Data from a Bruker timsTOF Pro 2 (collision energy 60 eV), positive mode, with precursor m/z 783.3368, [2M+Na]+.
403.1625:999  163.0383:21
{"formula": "C22H24N2O4", "rdbe": "12", "name": "1-(2,3-dihydro-1,4-benzodioxine-5-carbonyl)-4-(3-methylbenzoyl)-1,4-diazepane", "smiles": "Cc1cccc(C(=O)N2CCCN(C(=O)c3cccc4c3OCCO4)CC2)c1"}
